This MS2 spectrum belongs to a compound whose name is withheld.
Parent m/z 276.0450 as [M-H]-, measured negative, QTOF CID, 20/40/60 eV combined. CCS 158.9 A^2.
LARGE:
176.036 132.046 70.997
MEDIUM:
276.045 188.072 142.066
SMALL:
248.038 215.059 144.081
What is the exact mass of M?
277.0521
Precursor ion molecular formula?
C12H10N3O3S-
Can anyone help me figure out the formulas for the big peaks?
176.036 C9H6NO3-, 132.046 C8H6NO-
Annotation, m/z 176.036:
C9H6NO3-
Interpret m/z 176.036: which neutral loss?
C3H4N2S
Candidate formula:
C12H11N3O3S
Compute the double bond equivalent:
9
Identify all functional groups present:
carboxylic acid; amide; benzene ring
Structure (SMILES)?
Cc1cc(C(=O)O)ccc1NC(=O)c1snnc1C
Identify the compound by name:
3-methyl-4-(4-methyl-1,2,3-thiadiazole-5-amido)benzoic acid
